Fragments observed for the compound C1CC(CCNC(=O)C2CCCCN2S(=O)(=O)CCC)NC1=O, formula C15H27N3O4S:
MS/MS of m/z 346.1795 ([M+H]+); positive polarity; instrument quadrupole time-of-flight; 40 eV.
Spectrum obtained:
Ion m/z,Intensity %
84.0812,100
190.0899,92
148.0431,20
139.0870,8
126.1282,7
220.1450,5
221.1517,3
129.1028,2
